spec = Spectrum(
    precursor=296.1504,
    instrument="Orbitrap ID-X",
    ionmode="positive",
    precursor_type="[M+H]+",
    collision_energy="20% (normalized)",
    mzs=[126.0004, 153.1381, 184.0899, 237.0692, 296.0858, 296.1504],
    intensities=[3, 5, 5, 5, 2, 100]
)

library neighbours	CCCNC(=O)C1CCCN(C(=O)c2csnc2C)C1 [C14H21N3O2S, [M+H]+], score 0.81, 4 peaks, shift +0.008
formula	C16H17N5O
smiles	COc1ccc(C2CCCN2c2ccc3nncn3n2)cc1
